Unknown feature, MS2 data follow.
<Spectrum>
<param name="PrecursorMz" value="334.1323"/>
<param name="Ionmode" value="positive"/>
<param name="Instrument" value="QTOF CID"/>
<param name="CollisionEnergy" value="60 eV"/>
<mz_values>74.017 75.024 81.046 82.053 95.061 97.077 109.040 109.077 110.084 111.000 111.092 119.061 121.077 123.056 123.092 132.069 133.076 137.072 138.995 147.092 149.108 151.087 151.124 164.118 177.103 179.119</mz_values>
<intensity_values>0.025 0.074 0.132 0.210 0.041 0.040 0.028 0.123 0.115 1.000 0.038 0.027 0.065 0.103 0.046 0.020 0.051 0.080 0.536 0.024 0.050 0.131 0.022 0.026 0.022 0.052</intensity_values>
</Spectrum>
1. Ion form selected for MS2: [M+H]+
2. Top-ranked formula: C17H20ClN3O2
3. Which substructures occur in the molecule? amide, benzene ring, imidazole, aryl chloride
4. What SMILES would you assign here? C1CCC(NC(=O)c2cccc(Cl)c2)C(c2nccn2CC)O1
